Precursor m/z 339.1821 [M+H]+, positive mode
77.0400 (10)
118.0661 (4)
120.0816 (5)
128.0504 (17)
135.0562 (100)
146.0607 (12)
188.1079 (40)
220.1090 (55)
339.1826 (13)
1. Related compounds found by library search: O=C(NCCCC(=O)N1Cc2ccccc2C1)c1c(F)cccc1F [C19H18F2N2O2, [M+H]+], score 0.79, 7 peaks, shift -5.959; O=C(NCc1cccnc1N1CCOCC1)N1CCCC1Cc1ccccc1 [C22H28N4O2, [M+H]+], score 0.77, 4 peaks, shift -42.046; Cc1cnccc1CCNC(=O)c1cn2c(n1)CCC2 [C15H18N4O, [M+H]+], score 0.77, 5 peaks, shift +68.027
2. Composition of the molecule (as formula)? C19H22N4O2
3. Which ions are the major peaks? 220.1090 C11H14N3O2+; 188.1079 C12H14NO+; 146.0607 C9H8NO+; 135.0562 C7H7N2O+; 128.0504 C9H6N+
4. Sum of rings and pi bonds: 11
5. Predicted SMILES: O=C(NCCCC(=O)N1CCc2ccccc21)c1cc(C2CC2)[nH]n1
6. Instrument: Bruker timsTOF Pro 2
7. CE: 20/40/60 eV combined
8. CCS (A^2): 188.0
